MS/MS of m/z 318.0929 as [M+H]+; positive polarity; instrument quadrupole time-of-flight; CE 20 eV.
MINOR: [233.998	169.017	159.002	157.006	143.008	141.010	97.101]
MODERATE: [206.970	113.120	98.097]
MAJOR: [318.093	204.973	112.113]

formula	C14H20ClNO3S
rdbe	5
smiles	O=S(=O)(c1ccc(Cl)c(OC)c1)N1CC(C)CC(C)C1
